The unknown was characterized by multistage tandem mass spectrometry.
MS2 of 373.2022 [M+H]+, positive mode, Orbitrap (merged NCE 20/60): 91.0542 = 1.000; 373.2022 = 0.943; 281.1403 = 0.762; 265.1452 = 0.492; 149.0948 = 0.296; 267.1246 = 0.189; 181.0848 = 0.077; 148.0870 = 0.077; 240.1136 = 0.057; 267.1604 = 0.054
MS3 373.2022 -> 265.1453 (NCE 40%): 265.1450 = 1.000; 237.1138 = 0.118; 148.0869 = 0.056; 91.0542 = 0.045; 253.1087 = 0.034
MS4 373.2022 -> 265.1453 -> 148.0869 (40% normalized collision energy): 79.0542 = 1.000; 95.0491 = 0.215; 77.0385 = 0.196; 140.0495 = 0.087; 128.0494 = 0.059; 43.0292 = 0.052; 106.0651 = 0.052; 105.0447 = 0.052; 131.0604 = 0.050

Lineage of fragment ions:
C23H25N4O+ -(C7H8O)-> C16H17N4+ -(C8H7N)-> C8H10N3+
Question: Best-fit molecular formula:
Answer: C23H24N4O
Question: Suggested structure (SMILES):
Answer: c1(NCc2ccccc2)nc(N2CCOc3ccccc32)nc2c1CCCC2
